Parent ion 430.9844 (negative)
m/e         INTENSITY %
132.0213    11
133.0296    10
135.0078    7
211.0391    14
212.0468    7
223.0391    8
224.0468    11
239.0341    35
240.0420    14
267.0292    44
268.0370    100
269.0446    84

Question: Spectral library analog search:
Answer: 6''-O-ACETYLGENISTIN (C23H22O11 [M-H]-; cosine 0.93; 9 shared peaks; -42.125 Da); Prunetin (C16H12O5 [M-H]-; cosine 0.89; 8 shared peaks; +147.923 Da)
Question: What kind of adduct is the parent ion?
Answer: [M+Cl]-
Question: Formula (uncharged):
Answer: C12H19Cl3O8
Question: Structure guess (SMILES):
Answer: OCC1OC(OC2(CCl)OC(CCl)C(O)C2O)C(O)C(O)C1Cl
Question: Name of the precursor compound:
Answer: Trichlorogalactosucrose
Question: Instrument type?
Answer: Orbitrap ID-X
Question: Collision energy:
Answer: NCE 60
